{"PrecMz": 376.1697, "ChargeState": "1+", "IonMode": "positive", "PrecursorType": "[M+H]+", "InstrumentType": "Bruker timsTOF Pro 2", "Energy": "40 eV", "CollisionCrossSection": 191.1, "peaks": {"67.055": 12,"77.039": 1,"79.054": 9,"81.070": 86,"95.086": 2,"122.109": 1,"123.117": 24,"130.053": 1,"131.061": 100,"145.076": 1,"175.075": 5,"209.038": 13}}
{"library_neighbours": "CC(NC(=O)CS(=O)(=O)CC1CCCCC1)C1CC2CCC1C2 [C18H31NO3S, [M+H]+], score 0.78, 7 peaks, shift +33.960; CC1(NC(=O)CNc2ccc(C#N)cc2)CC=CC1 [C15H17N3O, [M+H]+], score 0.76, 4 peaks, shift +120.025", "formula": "C19H25N3O3S", "fragments": "131.061 C8H7N2+, 123.117 C9H15+, 81.070 C6H9+, 79.054 C6H7+, 67.055 C5H7+", "smiles": "CC(NC(=O)CN(c1cccc(C#N)c1)S(C)(=O)=O)C1CC2CCC1C2"}
